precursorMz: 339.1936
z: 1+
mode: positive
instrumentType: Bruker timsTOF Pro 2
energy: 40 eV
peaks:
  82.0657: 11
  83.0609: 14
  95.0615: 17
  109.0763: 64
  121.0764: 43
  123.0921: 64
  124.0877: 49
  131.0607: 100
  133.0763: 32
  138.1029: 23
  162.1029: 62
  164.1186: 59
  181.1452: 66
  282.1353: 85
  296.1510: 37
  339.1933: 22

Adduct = [M+H]+
Formula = C18H22N6O
Smiles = c1(C2CN(C)CC2NC(=O)Cc2ccc3[nH]ncc3c2)cncn1C
